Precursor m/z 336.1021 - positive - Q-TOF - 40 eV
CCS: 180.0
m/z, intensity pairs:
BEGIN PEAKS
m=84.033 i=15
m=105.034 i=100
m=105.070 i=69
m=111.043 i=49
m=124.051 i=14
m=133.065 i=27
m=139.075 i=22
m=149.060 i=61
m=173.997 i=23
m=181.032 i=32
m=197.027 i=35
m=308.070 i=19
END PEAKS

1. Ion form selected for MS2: [M+H]+
2. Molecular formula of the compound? C15H17N3O4S
3. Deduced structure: CCOc1cncc(NS(=O)(=O)c2cccc3c2OCCC3)n1
